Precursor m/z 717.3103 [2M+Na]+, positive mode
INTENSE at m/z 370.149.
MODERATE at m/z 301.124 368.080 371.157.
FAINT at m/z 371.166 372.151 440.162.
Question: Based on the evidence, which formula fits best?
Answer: C16H21N5O4
Question: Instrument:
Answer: Bruker timsTOF Pro 2
Question: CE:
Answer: 40 eV
Question: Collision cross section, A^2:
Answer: 254.1
